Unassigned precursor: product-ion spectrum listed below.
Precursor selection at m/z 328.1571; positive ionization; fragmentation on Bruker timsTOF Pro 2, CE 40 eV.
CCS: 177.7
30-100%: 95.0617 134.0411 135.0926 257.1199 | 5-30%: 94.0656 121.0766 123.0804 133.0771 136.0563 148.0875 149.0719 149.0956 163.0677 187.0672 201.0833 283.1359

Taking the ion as [M+H]+, the neutral mass is 328.1571 - 1.0073 = 327.1498 Da.
We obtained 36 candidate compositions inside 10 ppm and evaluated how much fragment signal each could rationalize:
C17H18FN5O +0.9 ppm, 100%
C15H23FN3O2P -4.2 ppm, 87%
C12H21N7O2S +6.4 ppm, 88%
Fragment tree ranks C17H18FN5O first (+0.9 ppm, RDBE 11).
Annotated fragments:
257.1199 C14H14FN4+, loss of C3H5NO
201.0833 C12H10FN2+, loss of C5H9N3O
163.0677 C9H8FN2+, loss of C8H11N3O
149.0719 C8H9N2O+, loss of C9H10FN3
136.0563 C8H7FN+, loss of C9H12N4O
134.0411 C8H5FN+, loss of C9H14N4O
94.0656 C6H8N+, loss of C11H11FN4O
Interpreted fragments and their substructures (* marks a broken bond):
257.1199 *C(CN(*)Cc1cc(F)ccc1C#N)c1cnn(C)c1
201.0833 *C1CN(Cc2cc(F)ccc2C#N)CC1*
136.0563 *Cc1cc(F)ccc1C#N
134.0411 *Cc1cc(F)ccc1C#N
Note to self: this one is Cn1cc(C2CN(Cc3cc(F)ccc3C#N)CC2C(N)=O)cn1, C17H18FN5O.
